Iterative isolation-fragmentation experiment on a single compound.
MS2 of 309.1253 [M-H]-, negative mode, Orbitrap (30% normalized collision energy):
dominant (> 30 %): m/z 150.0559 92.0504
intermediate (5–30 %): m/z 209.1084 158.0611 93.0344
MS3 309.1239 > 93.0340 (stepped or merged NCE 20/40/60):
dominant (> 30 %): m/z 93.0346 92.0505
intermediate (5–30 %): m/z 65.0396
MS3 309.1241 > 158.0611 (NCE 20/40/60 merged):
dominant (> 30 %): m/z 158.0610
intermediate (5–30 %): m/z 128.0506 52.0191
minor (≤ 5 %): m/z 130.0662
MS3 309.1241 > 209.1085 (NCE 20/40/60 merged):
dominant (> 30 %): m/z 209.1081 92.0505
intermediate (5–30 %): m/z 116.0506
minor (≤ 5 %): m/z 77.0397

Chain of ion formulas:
C18H17N2O3- -(C12H12N2O2)-> C6H5O-
C18H17N2O3- -(C8H9NO2)-> C10H8NO-
Formula: C18H18N2O3
Smiles: O=C(COc1ccccc1)NC1CC(=O)N(c2ccccc2)C1
